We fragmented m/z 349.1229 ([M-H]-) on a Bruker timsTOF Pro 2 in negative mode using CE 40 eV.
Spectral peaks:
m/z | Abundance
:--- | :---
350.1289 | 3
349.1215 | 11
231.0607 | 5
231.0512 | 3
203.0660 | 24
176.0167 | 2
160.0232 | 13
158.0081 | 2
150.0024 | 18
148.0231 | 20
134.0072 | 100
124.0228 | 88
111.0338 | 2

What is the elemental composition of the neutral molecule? C17H22N2O4S. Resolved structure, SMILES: CN(CC1(O)CCOCC1)C(=O)CC1Sc2ccccc2NC1=O. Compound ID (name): N-[(4-hydroxyoxan-4-yl)methyl]-N-methyl-2-(3-oxo-3,4-dihydro-2H-1,4-benzothiazin-2-yl)acetamide.
